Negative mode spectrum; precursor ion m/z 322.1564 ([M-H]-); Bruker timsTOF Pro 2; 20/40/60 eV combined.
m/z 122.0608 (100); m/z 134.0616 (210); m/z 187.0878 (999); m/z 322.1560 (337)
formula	C19H21N3O2
fragments	187.0878 C11H11N2O-, 134.0616 C8H8NO-, 122.0608 C7H8NO-
rdbe	11
smiles	CCn1cc(C(=O)NCc2c(C)cc(C)[nH]c2=O)c2ccccc21
